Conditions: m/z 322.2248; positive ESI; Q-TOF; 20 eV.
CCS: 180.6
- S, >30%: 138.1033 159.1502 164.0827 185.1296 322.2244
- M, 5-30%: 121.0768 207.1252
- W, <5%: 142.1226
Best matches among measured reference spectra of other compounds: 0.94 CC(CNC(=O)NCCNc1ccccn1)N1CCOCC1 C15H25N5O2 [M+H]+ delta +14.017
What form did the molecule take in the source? [M+H]+
Formulas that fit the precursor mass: C16H27N5O2 (+3.3 ppm), C13H31N5O2S (-7.2 ppm), C11H25F2N9 (-8.0 ppm); 10 CHNOPSFCl formulas within 10 ppm
Identify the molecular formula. C16H27N5O2
Interpreted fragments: 185.1296 C9H17N2O2+, 164.0827 C8H10N3O+, 159.1502 C8H19N2O+, 138.1033 C7H12N3+, 121.0768 C7H9N2+
SMILES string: CC1CN(CCNC(=O)NCCNc2ccccn2)CC(C)O1
